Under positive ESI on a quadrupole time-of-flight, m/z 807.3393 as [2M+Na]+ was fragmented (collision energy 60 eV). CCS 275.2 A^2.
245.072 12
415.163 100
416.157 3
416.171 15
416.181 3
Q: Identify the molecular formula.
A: C20H25FN2O5
Q: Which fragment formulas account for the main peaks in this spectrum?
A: 245.072 C13H10FN2O2+
Q: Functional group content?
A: carboxylic acid, amide, benzene ring, indole, aryl fluoride
Q: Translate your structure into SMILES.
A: C(c1c[nH]c2cc(F)ccc12)C(NC(=O)CC1CCOCC1OCC)C(=O)O
